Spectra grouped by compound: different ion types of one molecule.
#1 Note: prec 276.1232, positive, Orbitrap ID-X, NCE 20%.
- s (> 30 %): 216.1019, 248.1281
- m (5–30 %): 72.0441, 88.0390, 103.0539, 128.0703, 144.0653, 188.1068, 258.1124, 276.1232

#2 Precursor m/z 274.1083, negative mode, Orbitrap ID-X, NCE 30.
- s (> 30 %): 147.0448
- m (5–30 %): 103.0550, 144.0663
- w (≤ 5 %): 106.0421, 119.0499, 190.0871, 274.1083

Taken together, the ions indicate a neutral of 275.1159 from 276.1232 as [M+H]+, 275.1156 from 274.1083 as [M-H]-.
- What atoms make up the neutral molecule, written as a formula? C15H17NO4
- Fragment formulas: from the [M+H]+ precursor, 258.1124 C15H16NO3+, 248.1281 C14H18NO3+, 216.1019 C13H14NO2+, 128.0703 C6H10NO2+, 88.0390 C3H6NO2+
- Elucidated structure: O=C(O)CC1CN(C(=O)C2Cc3ccccc32)CCO1
